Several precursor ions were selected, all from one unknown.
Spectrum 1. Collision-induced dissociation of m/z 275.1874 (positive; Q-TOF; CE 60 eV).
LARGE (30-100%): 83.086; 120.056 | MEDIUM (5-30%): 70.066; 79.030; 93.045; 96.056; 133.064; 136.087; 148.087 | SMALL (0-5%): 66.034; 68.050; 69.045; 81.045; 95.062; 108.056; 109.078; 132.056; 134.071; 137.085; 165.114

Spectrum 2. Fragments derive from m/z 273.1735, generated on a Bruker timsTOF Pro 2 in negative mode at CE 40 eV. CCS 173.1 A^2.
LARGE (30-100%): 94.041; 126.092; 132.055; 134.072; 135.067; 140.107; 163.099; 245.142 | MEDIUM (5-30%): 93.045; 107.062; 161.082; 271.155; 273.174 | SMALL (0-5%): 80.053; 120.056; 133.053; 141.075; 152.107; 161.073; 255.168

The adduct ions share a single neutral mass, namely 274.1801 from 275.1874 as [M+H]+; 274.1808 from 273.1735 as [M-H]-.
Q: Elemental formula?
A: C15H22N4O
Q: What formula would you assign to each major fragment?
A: from the [M+H]+ precursor, 120.056 C6H6N3+, 96.056 C4H6N3+, 93.045 C5H5N2+, 83.086 C6H11+, 70.066 C4H8N+
Q: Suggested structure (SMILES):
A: O=C(C1CCCCC1)N1CCC(Nc2cnccn2)C1
